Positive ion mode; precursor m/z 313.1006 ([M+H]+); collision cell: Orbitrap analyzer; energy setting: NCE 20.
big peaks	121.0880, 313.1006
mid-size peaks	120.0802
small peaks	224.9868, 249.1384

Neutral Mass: 312.0932
Formula: C17H16N2O2S
Fragments: 121.0880 C8H11N+, 120.0802 C8H10N+
Rdbe: 11
Groups: aniline nitrogen, sulfonamide, benzene ring, pyridine
Smiles: Cc1ccc(NS(=O)(=O)c2cccc3cccnc23)c(C)c1
